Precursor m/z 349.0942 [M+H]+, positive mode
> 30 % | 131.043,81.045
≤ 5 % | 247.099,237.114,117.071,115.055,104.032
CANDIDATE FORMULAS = C19H8N8 (-0.8 ppm), C15H19ClF2N2OS (-1.6 ppm), C16H14F2N4OS (+3.7 ppm), C13H21ClN4OS2 (+6.9 ppm), C23H12N2O2 (-8.5 ppm); 106 CHNOPSFCl formulas within 10 ppm
FORMULA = C16H14F2N4OS
RDBE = 11
GROUPS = thioether; benzene ring; imidazole; pyrimidine
NAME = 2-({[1-(difluoromethyl)-1H-imidazol-2-yl]methyl}sulfanyl)-5-methyl-6-phenyl-1,4-dihydropyrimidin-4-one
SMILES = Cc1c(-c2ccccc2)[nH]c(SCc2nccn2C(F)F)nc1=O
INSTRUMENT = Bruker timsTOF Pro 2
COLLISION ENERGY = 60 eV
CCS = 173.2
